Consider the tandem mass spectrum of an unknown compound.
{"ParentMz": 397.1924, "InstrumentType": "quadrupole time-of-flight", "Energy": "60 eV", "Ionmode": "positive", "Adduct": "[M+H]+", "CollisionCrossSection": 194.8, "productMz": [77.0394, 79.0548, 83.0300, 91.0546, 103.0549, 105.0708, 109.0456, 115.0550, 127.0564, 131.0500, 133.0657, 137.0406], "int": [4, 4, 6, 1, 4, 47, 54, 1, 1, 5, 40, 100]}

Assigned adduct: [M+H]+. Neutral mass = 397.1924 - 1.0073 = 396.1851 Da.
96 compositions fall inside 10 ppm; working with C23H25FN2O3 (+0.5 ppm; RDBE 12).
Taking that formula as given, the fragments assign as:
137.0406 C8H6FO+, loss of C15H20N2O2
109.0456 C7H6F+, loss of C16H20N2O3; fluorobenzyl
79.0548 C6H7+, loss of C17H19FN2O3
Proposed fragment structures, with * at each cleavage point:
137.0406 *C(=O)c1ccc(C)c(F)c1
109.0456 *c1ccc(C)c(F)c1
79.0548 *c1ccccc1*
Best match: Cc1ccc(C(=O)N2CCN(C(=O)CC3CCOc4ccccc43)CC2)cc1F [C23H25FN2O3]
